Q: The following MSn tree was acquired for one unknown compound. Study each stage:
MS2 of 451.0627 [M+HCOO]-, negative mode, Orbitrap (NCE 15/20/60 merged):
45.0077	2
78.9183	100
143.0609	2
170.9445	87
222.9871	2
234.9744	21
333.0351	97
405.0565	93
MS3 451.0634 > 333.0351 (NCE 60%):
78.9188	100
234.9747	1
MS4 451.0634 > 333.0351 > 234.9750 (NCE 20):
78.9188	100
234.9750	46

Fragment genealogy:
C18H20BrN4O5- -(C4H6O4)-> C14H14BrN4O-
Best-fit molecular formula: C17H19BrN4O3
Connectivity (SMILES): CC(Oc1ccc(Br)cc1)C(=O)Nc1cnn(CC(=O)NC2CC2)c1
